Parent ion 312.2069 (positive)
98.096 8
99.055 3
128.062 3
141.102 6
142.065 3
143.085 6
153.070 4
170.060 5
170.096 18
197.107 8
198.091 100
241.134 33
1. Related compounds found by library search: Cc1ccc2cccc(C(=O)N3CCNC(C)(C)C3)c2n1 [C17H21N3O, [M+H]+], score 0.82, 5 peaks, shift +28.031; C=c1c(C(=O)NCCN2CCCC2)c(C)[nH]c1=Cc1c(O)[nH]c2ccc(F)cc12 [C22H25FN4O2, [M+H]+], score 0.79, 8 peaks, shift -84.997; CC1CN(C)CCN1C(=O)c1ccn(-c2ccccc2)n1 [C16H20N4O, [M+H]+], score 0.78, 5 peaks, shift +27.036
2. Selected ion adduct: [M+H]+
3. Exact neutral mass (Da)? 311.1998
4. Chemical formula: C19H25N3O
5. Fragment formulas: 241.134 C15H17N2O+, 198.091 C13H12NO+, 197.107 C13H13N2+, 170.096 C12H12N+, 98.096 C6H12N+
6. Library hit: 1-ETHYL-4-PHENYL-N-[2-(PYRROLIDIN-1-YL)ETHYL]-1H-PYRROLE-2-CARBOXAMIDE
7. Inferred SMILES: C1CCCN1CCNC(=O)c1cc(-c2ccccc2)cn1CC
8. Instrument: Orbitrap ID-X
9. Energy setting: 60% (normalized)
